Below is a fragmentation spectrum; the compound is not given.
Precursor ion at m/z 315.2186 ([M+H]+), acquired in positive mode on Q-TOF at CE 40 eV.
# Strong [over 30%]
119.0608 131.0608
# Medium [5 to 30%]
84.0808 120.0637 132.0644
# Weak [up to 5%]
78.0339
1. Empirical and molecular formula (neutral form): C18H26N4O
2. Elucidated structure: CC(C)CNC(=O)C1(NCc2cnc3ccccn23)CCCC1
